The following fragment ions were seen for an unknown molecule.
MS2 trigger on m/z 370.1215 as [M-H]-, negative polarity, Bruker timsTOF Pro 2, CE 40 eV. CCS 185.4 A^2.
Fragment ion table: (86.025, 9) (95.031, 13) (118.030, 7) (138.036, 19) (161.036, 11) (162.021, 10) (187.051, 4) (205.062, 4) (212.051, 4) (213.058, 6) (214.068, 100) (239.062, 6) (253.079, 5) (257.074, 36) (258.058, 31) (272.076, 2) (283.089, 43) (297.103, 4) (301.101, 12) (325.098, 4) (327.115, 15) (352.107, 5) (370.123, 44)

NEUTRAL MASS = 371.1281
PRECURSOR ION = C19H17FN3O4-
FRAGMENTS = 283.089 C16H12FN2O2-, 257.074 C14H10FN2O2-, 214.068 C13H9FNO-
FORMULA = C19H18FN3O4
RDBE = 12
GROUPS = amide, benzene ring, morpholine, aryl fluoride
NAME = 4-[3-(4-fluorobenzamido)benzoyl]morpholine-2-carboxamide
SMILES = C1(C(N)=O)CN(C(=O)c2cccc(NC(=O)c3ccc(F)cc3)c2)CCO1
